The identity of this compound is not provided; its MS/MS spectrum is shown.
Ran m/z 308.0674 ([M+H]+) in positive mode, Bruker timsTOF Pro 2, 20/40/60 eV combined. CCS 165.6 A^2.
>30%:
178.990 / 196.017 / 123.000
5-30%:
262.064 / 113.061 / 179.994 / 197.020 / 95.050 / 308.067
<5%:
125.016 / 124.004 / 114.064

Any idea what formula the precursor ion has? C15H15ClNO4+. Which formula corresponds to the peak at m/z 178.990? C9H4ClO2+. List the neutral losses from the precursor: CH2O2 (formic acid (or H2O + CO)) to 262.064. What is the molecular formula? C15H14ClNO4. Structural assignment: CC(NC(=O)c1oc2ccccc2c1Cl)(C(=O)O)C1CC1.
